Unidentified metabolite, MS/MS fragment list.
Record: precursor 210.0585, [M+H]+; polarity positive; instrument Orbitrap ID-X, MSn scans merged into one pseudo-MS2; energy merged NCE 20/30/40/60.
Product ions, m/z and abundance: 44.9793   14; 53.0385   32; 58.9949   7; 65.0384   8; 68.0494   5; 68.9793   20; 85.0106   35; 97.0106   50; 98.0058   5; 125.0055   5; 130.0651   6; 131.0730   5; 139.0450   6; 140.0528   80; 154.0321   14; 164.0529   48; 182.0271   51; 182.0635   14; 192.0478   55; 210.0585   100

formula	C10H11NO2S
smiles	O=C(O)c1sc(C2CC2)nc1C1CC1
